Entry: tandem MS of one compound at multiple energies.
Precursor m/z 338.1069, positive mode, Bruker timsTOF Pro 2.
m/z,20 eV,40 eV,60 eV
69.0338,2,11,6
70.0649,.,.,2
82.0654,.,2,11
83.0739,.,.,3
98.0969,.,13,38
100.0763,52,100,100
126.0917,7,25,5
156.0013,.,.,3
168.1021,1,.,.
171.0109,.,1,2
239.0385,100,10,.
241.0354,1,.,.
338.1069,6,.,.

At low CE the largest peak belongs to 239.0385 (C11H9ClFN2O+); by high CE, 100.0763 (C5H10NO+) is largest.
Ionized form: [M+H]+
Neutral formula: C16H17ClFN3O2
Elucidated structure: CC(Cc1nc(-c2ccc(F)cc2Cl)no1)N1CCCCC1=O
